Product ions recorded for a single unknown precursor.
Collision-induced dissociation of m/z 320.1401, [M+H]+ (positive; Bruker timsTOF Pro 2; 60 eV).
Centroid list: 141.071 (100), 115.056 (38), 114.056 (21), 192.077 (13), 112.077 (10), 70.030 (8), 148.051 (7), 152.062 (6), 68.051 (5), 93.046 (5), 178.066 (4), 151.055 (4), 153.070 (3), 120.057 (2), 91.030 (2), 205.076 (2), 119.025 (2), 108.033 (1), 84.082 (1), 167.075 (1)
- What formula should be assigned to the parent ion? C19H18N3O2+
- Annotation, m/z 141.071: C11H9+
- For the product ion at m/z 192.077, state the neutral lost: C10H8
- Give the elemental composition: C19H17N3O2
- Total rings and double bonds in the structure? 13
- Functional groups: aniline nitrogen; nitrile; benzene ring; morpholine
- Candidate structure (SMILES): N#Cc1nc(Cc2cccc3ccccc23)oc1N1CCOCC1
